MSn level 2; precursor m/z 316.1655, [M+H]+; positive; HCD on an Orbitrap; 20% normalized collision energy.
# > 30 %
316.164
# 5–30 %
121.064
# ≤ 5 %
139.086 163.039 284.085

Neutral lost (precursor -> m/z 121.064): C9H13N3O2
Key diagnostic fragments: 121.064 = methoxybenzyl
Formula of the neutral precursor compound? C17H21N3O3
Note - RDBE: 9
Q: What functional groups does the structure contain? amide; methoxy; benzene ring; pyrimidine
SMILES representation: COc1ccc(CNC(=O)Cn2cnc(C(C)C)cc2=O)cc1
